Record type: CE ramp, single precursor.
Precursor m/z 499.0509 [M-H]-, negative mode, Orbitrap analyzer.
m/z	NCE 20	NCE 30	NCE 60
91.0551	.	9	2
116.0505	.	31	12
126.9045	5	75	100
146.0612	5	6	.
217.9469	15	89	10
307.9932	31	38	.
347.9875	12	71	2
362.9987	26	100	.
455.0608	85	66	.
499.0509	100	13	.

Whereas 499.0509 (C23H20IN2O3-) is the most intense fragment under gentle conditions, 126.9045 (I-) prevails under harsh ones.
Question: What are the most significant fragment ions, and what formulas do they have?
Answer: 455.0608 C22H20IN2O-, 362.9987 C15H12IN2O-, 347.9875 C15H11INO-, 217.9469 C6H5IN-, 126.9045 I-, 116.0505 C8H6N-
Question: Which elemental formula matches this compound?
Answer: C23H21IN2O3
Question: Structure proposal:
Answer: O=C(O)c1cc(I)ccc1NC(=O)C(Cc1ccccc1)NCc1ccccc1
